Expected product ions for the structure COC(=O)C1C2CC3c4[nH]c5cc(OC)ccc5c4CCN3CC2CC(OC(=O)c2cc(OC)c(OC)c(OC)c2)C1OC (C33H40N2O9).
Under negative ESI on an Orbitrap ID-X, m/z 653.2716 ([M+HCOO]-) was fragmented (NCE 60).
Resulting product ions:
# MZ,abundance
137.024,712
153.055,999
155.035,250
211.061,666
